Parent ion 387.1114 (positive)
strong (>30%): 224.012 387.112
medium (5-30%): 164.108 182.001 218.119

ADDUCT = [M+H]+
CANDIDATE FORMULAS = C20H19ClN2O4 (+2.0 ppm), C22H10N8 (+3.3 ppm), C14H20ClN6O3P (+4.7 ppm), C15H16F6N2O3 (-6.2 ppm); 164 CHNOPSFCl formulas within 10 ppm
FORMULA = C20H19ClN2O4
FRAGMENTS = 224.012 C10H7ClNO3+; 182.001 C8H5ClNO2+; 164.108 C10H14NO+
GROUPS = amide, methoxy, benzene ring, aryl chloride
SMILES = COc1cccc2c1CCN(C(=O)CCn1c(=O)oc3cc(Cl)ccc31)C2
INSTRUMENT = Bruker timsTOF Pro 2
COLLISION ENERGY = 20 eV
CCS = 193.3
